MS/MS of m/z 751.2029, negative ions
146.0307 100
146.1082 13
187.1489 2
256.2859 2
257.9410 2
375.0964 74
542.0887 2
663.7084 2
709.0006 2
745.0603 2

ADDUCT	[2M-H]-
FORMULA	C16H19F3N2O3S
GROUPS	amide, sulfonamide, benzene ring, aryl fluoride
NAME	N-cyclopentyl-1-[3-(difluoromethyl)-2-fluorobenzoyl]azetidine-3-sulfonamide
SMILES	O=C(c1cccc(C(F)F)c1F)N1CC(S(=O)(=O)NC2CCCC2)C1
INSTRUMENT	Bruker timsTOF Pro 2
COLLISION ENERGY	stepped 20/40/60 eV
CCS	274.2
